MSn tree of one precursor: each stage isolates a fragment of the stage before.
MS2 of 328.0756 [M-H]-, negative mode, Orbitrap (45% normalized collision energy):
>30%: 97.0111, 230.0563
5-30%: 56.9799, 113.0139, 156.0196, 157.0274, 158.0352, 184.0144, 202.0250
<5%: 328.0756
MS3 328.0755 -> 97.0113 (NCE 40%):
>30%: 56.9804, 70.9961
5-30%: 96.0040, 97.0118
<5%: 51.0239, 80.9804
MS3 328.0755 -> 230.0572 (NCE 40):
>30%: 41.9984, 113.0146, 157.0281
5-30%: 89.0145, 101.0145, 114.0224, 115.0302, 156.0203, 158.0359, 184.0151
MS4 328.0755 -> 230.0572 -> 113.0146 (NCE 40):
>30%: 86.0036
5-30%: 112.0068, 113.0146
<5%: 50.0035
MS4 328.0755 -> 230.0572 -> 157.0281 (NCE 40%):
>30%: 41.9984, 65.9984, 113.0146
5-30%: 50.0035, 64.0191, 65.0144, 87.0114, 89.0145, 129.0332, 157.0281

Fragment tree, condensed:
C16H14N3O3S- -(C11H9N3O3)-> C5H5S-
C16H14N3O3S- -(C5H6S)-> C11H8N3O3- -(C4H7NO3)-> C7HN2-
C16H14N3O3S- -(C5H6S)-> C11H8N3O3- -(C3H5O2)-> C8H3N3O-
Q: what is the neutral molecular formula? C16H15N3O3S. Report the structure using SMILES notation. CCOC(=O)c1cnn2ccc(NC(=O)c3cc(C)cs3)cc12.
